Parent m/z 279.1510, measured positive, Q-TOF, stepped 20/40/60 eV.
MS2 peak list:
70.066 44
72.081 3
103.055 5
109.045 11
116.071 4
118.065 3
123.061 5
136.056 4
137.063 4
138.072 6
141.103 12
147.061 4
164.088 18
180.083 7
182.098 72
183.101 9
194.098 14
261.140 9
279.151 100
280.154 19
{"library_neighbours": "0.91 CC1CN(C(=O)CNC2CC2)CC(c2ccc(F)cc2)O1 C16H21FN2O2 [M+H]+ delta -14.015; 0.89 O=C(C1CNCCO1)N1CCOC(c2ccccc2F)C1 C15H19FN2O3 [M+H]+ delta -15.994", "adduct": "[M+H]+", "neutral_mass": "278.1431", "formula": "C15H19FN2O2", "groups": "amide; secondary amine; benzene ring; morpholine; aryl fluoride", "smiles": "O=C(CNC1CC1)N1CCOC(c2ccccc2F)C1"}
